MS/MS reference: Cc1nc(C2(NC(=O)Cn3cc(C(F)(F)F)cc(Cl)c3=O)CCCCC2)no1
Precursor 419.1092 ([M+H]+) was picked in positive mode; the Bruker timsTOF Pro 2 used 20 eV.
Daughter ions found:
(182.130 1.00)
(237.988 0.71)
(165.103 0.41)
(419.111 0.38)
(123.092 0.23)
(98.097 0.14)
(255.015 0.08)
(377.100 0.06)
